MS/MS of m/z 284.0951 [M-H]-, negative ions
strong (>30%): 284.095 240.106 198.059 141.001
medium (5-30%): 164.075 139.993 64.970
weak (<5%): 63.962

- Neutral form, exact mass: 285.1035
- What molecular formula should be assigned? C13H19NO4S
- Which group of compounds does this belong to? Benzenesulfonamides
- Connectivity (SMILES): CCCN(CCC)S(=O)(=O)c1ccc(C(=O)O)cc1
- Compound: probenecid
- Instrument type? Orbitrap ID-X
- Energy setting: NCE 20%
